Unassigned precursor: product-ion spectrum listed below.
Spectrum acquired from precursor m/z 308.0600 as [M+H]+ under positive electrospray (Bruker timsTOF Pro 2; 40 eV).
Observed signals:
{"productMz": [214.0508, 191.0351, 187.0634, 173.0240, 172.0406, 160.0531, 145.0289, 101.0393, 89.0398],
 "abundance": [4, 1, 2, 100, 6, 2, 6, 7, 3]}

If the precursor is [M+H]+, then M = 308.0600 - 1.0073 = 307.0527 Da.
Taking C14H13NO5S from the 63 candidates at 10 ppm (+4.2 ppm error, RDBE 9).
Assigned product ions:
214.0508 C12H8NO3+, loss of C2H6O2S
173.0240 C10H5O3+, loss of C4H9NO2S
172.0406 C10H6NO2+, loss of C4H8O3S
145.0289 C9H5O2+, loss of C5H9NO3S
101.0393 C8H5+, loss of C6H9NO5S
The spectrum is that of N-(1,1-dioxo-1lambda6-thiolan-3-yl)-2-oxo-2H-chromene-3-carboxamide, C14H13NO5S, SMILES O=C(NC1CCS(=O)(=O)C1)c1cc2ccccc2oc1=O.
